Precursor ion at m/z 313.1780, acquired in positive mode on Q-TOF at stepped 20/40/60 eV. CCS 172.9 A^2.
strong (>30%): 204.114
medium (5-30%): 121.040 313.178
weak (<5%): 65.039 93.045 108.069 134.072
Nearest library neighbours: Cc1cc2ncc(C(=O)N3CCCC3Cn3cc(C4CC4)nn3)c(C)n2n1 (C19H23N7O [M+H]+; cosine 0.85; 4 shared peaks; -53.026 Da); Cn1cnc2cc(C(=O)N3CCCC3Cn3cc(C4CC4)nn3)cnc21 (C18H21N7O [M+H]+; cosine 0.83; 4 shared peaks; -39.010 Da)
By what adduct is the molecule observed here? [M+H]+
Computed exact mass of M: 312.1699
Formulas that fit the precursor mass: C8H22ClFN10 (+1.8 ppm), C16H20N6O (+2.8 ppm), C21H22F2 (+5.7 ppm), C15H27F3OS (-8.8 ppm); 31 CHNOPSFCl formulas within 10 ppm
Chemical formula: C16H20N6O
Product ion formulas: 204.114 C11H14N3O+, 121.040 C6H5N2O+
Rings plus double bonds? 10
What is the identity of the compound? 4-[(2S)-2-[(4-cyclopropyl-1H-1,2,3-triazol-1-yl)methyl]pyrrolidine-1-carbonyl]-3-methylpyridazine
Elucidated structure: Cc1nnccc1C(=O)N1CCCC1Cn1cc(C2CC2)nn1
